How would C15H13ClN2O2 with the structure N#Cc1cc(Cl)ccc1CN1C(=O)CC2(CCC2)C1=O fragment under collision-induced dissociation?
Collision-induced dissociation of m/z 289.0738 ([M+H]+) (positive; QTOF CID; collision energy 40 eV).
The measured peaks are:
over 30%: 150.011,167.038. 5 to 30%: 95.050,114.035,123.000,193.017. up to 5%: 130.055,158.049.
